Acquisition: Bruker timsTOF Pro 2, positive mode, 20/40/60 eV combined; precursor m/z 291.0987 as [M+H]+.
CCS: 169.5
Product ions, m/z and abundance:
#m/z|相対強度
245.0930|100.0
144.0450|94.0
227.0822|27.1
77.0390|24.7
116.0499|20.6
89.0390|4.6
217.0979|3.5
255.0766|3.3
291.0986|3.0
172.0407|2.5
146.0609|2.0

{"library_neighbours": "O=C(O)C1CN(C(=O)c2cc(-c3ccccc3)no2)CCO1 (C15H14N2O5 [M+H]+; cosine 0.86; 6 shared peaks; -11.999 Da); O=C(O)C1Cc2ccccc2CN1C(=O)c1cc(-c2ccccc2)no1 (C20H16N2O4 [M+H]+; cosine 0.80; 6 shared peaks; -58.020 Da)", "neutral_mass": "290.0903", "formula": "C14H14N2O5", "precursor_ion": "C14H15N2O5+", "diagnostic_ions": "77.0390 = phenyl", "smiles": "CC(O)(CNC(=O)c1cc(-c2ccccc2)no1)C(=O)O"}
